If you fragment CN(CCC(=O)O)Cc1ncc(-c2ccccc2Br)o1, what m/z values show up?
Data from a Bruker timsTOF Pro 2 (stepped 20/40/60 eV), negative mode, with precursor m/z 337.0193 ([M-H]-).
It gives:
65.999 6 C3NO-
78.919 100 Br-
221.955 75 C9H5BrNO-
264.997 11 C11H10BrN2O-
337.020 87 C14H14BrN2O3-
